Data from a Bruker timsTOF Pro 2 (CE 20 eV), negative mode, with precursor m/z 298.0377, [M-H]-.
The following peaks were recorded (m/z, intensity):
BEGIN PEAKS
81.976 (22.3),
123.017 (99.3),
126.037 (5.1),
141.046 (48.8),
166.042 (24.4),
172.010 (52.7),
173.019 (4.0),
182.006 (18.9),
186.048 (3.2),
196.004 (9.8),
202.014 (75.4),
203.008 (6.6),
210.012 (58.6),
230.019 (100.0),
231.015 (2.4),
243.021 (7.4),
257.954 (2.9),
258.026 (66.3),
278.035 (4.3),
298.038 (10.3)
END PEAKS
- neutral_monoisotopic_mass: 299.0453
- PRECURSOR_FORMULA: C11H7F3N5S-
- Which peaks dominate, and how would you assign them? 258.026 C11H5FN5S-
- Assignment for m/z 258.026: C11H5FN5S-
- What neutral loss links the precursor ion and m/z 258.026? F2H2
- What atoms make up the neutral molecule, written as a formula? C11H8F3N5S
- What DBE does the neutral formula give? 9
- Structural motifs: nitrile, thioether, benzene ring, trifluoromethyl
- Inferred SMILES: n1(CC(F)(F)F)nnnc1SCc1ccc(C#N)cc1
